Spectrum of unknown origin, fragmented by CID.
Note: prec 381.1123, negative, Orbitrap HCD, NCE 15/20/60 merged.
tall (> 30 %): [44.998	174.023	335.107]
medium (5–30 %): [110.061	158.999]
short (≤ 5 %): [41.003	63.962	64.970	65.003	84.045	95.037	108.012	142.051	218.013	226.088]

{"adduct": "[M+HCOO]-", "neutral_losses": "CH2O2 (formic acid from the adduct) to 335.107", "formula": "C16H20N2O4S", "rdbe": "8", "groups": "amide; sulfonamide; benzene ring; furan", "smiles": "CN(C)S(=O)(=O)c1ccc(C(=O)NCCCc2ccccc2)o1"}
